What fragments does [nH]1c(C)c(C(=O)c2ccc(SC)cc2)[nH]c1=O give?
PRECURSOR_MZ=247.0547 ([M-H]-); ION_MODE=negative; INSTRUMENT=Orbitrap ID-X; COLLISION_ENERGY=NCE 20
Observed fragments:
247.0534:1000 (C12H11N2O2S-),232.0301:215 (C11H8N2O2S-),206.0267:20,191.0035:32,162.0373:84
